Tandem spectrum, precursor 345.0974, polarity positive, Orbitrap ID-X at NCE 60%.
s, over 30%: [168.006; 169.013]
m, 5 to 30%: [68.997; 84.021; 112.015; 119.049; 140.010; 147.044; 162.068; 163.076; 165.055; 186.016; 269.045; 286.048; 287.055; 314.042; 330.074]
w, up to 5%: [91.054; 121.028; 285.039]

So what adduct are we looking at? [M+H]+. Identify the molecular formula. C18H16O7. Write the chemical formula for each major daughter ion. 330.074 C17H14O7+; 314.042 C16H10O7+; 269.045 C15H9O5+; 165.055 C9H9O3+; 147.044 C9H7O2+. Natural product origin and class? Shikimates and Phenylpropanoids / Flavonoids. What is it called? Eupatilin. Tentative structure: COc1ccc(-c2cc(=O)c3c(O)c(OC)c(O)cc3o2)cc1OC. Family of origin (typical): Asteraceae.
